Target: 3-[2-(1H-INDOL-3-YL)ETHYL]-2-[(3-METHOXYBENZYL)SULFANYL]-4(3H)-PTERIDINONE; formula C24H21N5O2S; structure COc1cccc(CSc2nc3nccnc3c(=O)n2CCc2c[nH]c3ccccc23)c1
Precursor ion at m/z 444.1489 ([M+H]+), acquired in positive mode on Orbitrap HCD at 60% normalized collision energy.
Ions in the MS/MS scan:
70.065[29]
91.054[51] C7H7+
117.070[60]
121.065[300] C8H9O+
143.073[40] C10H9N+
144.081[999] C10H10N+
156.081[35]
264.140[25]
